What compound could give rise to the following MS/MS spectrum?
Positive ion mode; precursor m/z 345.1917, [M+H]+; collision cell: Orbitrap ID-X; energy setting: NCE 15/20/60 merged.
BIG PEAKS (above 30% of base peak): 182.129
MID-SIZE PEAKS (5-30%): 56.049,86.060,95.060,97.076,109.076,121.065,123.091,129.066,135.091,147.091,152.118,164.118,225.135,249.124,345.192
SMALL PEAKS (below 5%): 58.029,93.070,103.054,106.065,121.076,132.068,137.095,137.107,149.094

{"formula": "C18H24N4O3", "groups": "phenol, urea, benzene ring, pyrazole", "smiles": "Cc1c(C2OCCC2NC(=O)NC(C)c2cccc(O)c2)cnn1C"}
